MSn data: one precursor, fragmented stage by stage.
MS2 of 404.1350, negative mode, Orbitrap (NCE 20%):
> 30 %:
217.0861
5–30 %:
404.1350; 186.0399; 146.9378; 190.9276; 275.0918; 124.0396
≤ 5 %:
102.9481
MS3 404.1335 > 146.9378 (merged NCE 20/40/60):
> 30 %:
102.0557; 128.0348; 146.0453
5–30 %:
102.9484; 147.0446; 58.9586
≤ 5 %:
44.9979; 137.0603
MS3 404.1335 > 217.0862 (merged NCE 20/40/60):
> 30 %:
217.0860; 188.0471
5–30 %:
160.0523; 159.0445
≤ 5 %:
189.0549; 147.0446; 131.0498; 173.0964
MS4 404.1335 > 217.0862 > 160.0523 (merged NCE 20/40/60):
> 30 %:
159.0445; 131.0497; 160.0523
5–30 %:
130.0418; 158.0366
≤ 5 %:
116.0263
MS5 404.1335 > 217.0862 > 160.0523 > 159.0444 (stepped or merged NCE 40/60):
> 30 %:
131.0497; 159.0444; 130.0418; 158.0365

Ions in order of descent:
C20H22NO8- -(C7H9NO5)-> C13H13O3- -(C3H5O)-> C10H8O2- -(H)-> C10H7O2-
- Adduct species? [M-H]-
- MolecularFormula: C20H23NO8
- Which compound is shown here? EiM07-16914
- Give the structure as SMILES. CCCc1cc(=O)oc2c(C)c(OCC(=O)NC(CCC(=O)O)C(=O)O)ccc12
